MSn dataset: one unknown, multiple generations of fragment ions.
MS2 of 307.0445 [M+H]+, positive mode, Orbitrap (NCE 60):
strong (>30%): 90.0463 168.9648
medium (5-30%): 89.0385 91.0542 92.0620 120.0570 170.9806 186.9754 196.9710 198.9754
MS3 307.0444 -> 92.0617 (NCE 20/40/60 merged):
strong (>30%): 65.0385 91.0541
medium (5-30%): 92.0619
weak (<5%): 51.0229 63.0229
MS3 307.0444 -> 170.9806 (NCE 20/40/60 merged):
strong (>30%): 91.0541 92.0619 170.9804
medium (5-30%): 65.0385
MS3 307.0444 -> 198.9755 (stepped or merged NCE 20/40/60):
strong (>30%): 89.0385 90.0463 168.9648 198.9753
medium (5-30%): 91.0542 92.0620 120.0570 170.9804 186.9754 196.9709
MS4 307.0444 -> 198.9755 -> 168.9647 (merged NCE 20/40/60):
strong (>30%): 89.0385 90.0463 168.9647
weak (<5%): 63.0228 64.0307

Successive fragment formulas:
C14H16BrN2O+ -(C7H8BrN2O)-> C7H8+
C14H16BrN2O+ -(C7H8N2O)-> C7H8Br+
C14H16BrN2O+ -(C6H8N2)-> C8H8BrO+ -(CH2O)-> C7H6Br+
Formula: C14H15BrN2O
Smiles: COc1ccc(Br)cc1CNCc1ccccn1
